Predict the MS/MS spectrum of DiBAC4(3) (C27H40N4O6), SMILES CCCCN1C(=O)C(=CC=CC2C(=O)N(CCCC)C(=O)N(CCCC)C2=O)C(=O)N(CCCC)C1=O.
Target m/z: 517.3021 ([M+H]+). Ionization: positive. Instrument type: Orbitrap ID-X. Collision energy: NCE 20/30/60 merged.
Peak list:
m/z  intensity  label
57.0698  43  C4H9+
80.0129  32  C4H2NO+
98.0235  129  C4H4NO2+
121.0283  81  C7H5O2+
122.0236  157  C6H4NO2+
140.0342  328
141.0295  69
146.0237  145
153.0294  170
165.0180  155
165.0302  106
197.0923  56  C9H13N2O3+
209.0924  34  C10H13N2O3+
220.0973  93  C12H14NO3+
221.0925  263  C11H13N2O3+
238.1078  52
253.1551  81  C13H21N2O3+
265.1551  148  C14H21N2O3+
277.1552  1000  C15H21N2O3+
517.3018  49  C27H41N4O6+
